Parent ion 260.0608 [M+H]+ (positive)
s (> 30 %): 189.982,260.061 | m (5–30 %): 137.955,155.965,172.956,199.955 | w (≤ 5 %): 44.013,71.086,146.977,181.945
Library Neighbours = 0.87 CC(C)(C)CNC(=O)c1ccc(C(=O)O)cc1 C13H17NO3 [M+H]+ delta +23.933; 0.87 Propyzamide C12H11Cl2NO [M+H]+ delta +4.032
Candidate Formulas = C12H15Cl2NO (+1.8 ppm), C11H9N5OS (+2.9 ppm), C9H14N3O2PS (-3.5 ppm), C7H17NO5S2 (-5.0 ppm); 15 CHNOPSFCl formulas within 5 ppm
Formula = C12H15Cl2NO
Class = Benzenoids > Benzene and substituted derivatives > Benzoic acids and derivatives
Smiles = CCCC(C)NC(=O)c1ccc(Cl)c(Cl)c1
Instrument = Orbitrap ID-X
Collision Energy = NCE 20
